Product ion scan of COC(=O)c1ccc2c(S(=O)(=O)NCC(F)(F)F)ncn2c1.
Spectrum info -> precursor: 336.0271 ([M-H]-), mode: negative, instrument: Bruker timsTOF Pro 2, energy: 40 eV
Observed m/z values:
mz: [68.9952, 77.9650, 103.0296, 115.0114, 115.0312, 116.0386, 117.0462, 129.0452, 143.0489, 145.0410, 147.0196, 161.0374, 162.0421, 173.0355, 174.0435, 175.0511, 190.0387, 202.0619, 208.0187, 336.0296]
i: [35, 16, 100, 6, 13, 62, 30, 10, 25, 18, 77, 9, 26, 65, 52, 59, 33, 14, 6, 4]
annotation: ["CF3-", "NO2S-", null, null, null, null, "C7H5N2-", "C8H5N2-", null, "C8H5N2O-", null, null, null, "C9H5N2O2-", "C9H6N2O2-", "C9H7N2O2-", null, null, "C8H6N3O2S-", "C11H9F3N3O4S-"]
